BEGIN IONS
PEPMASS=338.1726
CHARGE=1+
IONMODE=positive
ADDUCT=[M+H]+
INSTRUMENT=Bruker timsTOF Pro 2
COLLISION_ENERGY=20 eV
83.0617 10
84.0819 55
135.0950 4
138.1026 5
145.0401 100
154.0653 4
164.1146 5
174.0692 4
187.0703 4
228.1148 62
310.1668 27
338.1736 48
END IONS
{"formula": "C17H19N7O", "smiles": "Cc1nccn1C1CCCN(C(=O)c2ccccc2-n2cnnn2)C1"}
